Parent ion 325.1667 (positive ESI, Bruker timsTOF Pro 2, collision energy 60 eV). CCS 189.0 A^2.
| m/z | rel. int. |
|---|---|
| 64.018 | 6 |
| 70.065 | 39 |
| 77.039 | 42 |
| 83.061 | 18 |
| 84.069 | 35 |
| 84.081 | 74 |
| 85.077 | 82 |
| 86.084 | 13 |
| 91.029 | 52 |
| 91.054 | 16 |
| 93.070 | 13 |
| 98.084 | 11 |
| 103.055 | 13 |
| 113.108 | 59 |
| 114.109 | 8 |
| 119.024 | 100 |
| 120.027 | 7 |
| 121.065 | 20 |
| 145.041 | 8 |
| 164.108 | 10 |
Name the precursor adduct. [M+H]+. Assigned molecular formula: C18H20N4O2. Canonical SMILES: N#Cc1c[nH]c(C(=O)N2CCN(CCOc3ccccc3)CC2)c1.
